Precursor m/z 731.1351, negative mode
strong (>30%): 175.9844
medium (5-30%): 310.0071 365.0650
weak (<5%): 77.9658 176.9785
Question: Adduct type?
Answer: [2M-H]-
Question: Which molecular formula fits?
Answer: C16H18N2O4S2
Question: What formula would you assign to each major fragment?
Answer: 175.9844 C5H6NO2S2-
Question: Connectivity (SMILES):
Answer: C(Oc1ccc(NC(=O)c2sc(S(N)(=O)=O)cc2C)cc1)C1CC1
Question: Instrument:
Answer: Bruker timsTOF Pro 2
Question: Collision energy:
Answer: 60 eV
Question: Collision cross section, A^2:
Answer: 267.3
